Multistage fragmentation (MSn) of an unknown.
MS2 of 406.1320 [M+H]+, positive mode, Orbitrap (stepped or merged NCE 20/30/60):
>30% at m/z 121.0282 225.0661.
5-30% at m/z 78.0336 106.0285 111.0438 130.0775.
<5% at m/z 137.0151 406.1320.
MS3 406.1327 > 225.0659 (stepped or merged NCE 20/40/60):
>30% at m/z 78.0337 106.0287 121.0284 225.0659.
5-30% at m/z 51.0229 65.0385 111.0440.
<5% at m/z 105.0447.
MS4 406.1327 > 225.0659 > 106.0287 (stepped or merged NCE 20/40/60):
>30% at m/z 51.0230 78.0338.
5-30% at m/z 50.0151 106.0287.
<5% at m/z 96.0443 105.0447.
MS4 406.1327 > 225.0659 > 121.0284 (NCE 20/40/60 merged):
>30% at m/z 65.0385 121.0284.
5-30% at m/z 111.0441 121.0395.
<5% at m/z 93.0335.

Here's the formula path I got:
C23H21ClN3O2+ -(C10H12ClN)-> C13H9N2O2+ -(C7H5NO)-> C6H4NO+
Question: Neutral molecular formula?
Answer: C23H20ClN3O2
Question: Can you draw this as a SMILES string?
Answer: O=C(NCC1(c2ccc(Cl)cc2)CC1)c1ccc(NC(=O)c2ccncc2)cc1
